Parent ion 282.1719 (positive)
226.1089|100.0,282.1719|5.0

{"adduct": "[M+H]+", "neutral_mass": "281.1640", "candidate_formulas": "C13H28FNS2 (-0.3 ppm), C16H19N5 (+2.1 ppm), C12H24FNO5 (+2.7 ppm), C15H24ClN3 (-4.5 ppm); 6 CHNOPSFCl formulas within 5 ppm", "formula": "C16H19N5", "fragments": "226.1089 C12H12N5+", "class": "Organoheterocyclic compounds > Azoles > Pyrazoles", "smiles": "Cc1ccc(-c2nn(C(C)(C)C)c3ncnc(N)c23)cc1", "instrument": "Orbitrap ID-X", "collision_energy": "30% (normalized)"}
